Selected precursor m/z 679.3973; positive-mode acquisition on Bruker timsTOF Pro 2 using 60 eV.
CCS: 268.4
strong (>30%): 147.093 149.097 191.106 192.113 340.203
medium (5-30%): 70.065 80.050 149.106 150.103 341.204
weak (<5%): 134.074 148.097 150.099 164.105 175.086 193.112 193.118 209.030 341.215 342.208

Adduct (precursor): [2M+H]+
Give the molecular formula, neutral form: C20H25N3O2
Which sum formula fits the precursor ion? C40H51N6O4+
Determine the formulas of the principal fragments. 340.203 C20H26N3O2+; 192.113 C10H14N3O+; 149.106 C9H13N2+; 149.097 C10H13O+; 147.093 C9H11N2+; 80.050 C5H6N+; 70.065 C4H8N+
Any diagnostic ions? 70.065 = pyrrolinium (proline/pyrrolidine immonium)
Functional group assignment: methoxy, urea, benzene ring, pyridine, pyrrolidine
Annotated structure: COc1ccc(C)cc1C(C)NC(=O)N1CCCC1c1ccncc1
